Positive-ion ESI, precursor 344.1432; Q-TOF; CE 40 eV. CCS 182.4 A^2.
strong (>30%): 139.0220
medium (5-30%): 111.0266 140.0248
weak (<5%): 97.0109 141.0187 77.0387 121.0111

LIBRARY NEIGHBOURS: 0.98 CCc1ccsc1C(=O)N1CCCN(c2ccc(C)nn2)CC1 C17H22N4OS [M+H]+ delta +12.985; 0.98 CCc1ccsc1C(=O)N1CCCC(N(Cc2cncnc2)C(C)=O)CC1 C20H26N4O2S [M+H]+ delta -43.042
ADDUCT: [M+H]+
CANDIDATE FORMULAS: C18H21N3O2S (+1.4 ppm), C16H26NO3PS (-3.4 ppm), C12H21ClF3N5O (-8.0 ppm), C16H20F3N3S (+8.5 ppm); 59 CHNOPSFCl formulas within 10 ppm
FORMULA: C18H21N3O2S
FRAGMENTS: 139.0220 C7H7OS+; 111.0266 C6H7S+; 97.0109 C5H5S+
SMILES: s1ccc(CC)c1C(=O)N1CCC(NC(=O)c2cccnc2)CC1
